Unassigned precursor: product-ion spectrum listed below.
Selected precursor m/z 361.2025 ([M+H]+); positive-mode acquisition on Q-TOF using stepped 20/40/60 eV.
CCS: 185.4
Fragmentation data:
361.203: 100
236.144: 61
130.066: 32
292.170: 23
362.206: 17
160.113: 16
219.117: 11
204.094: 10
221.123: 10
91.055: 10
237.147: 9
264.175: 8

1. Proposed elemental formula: C22H24N4O
2. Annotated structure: c1cccc2c1CCN(C(=O)C(C)n1cncn1)C(C)C2c1ccccc1
